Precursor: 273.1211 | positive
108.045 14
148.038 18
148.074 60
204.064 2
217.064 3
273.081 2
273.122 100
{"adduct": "[M+Na]+", "candidate_formulas": "C13H18N2O3 (+0.5 ppm), C11H20F2N2S (+1.4 ppm), C10H19FN2O4 (-4.0 ppm), C7H19N6O2P (+4.7 ppm), C11H23O4P (-6.1 ppm); 9 CHNOPSFCl formulas within 10 ppm", "formula": "C13H18N2O3", "smiles": "CC(CN(C(=O)c1cccn1C)C1CC1)C(=O)O", "instrument": "Bruker timsTOF Pro 2", "collision_energy": "20/40/60 eV combined", "ccs": "164.3"}
